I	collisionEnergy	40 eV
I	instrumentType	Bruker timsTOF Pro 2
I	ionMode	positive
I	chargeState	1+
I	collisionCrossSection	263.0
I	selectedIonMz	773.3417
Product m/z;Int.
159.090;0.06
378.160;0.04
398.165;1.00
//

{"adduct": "[2M+Na]+", "formula": "C20H23F2N3O2", "smiles": "Cc1ccc(CN(C)C(=O)NC2CCCc3cc(OC(F)F)ccc32)nc1"}
